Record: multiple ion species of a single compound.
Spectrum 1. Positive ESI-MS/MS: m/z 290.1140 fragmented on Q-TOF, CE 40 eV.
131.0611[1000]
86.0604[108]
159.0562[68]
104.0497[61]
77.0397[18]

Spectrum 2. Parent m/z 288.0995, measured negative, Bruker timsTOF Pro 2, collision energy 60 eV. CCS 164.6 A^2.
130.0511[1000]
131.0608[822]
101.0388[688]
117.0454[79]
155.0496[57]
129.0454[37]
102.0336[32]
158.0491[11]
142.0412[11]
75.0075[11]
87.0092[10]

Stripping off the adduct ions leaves 289.1067 from 290.1140 as [M+H]+, 289.1068 from 288.0995 as [M-H]-.
{"formula": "C14H15N3O4", "fragments": "from the [M-H]- precursor, 131.0608 C8H7N2-; 130.0511 C5H8NO3-; 129.0454 C8H5N2-; 117.0454 C7H5N2-; 102.0336 C7H4N-", "smiles": "O=C(O)C1CN(C(=O)Cc2n[nH]c3ccccc23)CCO1"}
